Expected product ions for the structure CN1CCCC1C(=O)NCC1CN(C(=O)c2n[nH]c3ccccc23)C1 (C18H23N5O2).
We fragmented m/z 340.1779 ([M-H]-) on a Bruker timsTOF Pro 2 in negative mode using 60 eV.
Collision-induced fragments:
# MID-SIZE PEAKS
116.027 172.052 [C9H6N3O-]
# BIG PEAKS
117.046 [C7H5N2-]
